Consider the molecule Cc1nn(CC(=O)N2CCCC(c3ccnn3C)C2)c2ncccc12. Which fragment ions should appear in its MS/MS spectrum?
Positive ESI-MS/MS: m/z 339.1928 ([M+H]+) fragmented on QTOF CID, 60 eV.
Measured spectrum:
66.011 5
78.035 8 C5H4N+
91.055 11
92.050 35 C6H6N+
95.061 5 C5H7N2+
102.034 11 C7H4N+
105.045 5 C6H5N2+
117.058 20 C8H7N+
118.054 20 C7H6N2+
119.061 26 C7H7N2+
120.059 4
129.045 13 C8H5N2+
146.072 100 C8H8N3+
Ion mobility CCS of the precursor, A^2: 171.3
